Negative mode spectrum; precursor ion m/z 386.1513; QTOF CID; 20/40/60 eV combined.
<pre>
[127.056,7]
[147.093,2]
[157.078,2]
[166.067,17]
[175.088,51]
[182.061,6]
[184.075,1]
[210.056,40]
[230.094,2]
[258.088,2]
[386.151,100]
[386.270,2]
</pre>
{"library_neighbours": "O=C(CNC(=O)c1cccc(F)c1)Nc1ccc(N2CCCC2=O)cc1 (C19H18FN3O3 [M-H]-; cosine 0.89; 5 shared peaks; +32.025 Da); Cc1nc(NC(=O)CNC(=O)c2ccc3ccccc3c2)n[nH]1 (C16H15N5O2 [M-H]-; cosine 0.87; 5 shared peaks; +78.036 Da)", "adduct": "[M-H]-", "neutral_mass": "387.1583", "formula": "C23H21N3O3", "precursor_ion": "C23H20N3O3-", "rdbe": "15", "smiles": "c1ccc2ccc(C(=O)NCC(=O)Nc3cccc(N4CCCC4=O)c3)cc2c1"}
